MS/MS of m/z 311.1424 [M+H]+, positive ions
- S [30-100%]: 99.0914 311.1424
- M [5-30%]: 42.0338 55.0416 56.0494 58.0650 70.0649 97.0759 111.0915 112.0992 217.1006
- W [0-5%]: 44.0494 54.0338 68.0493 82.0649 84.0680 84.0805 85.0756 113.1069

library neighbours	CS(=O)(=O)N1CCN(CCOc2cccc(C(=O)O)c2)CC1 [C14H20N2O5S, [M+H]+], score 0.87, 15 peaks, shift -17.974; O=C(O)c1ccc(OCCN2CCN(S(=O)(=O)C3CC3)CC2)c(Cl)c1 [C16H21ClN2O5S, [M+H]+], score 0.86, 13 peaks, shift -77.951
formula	C15H22N2O3S
fragments	217.1006 C9H17N2O2S+; 112.0992 C6H12N2+; 99.0914 C5H11N2+; 70.0649 C4H8N+; 56.0494 C3H6N+
smiles	O=S(=O)(C1CC1)N1CCN(CCOc2ccccc2)CC1
instrument	Orbitrap ID-X, MSn scans merged into one pseudo-MS2
collision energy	NCE 20/40/45/60 merged
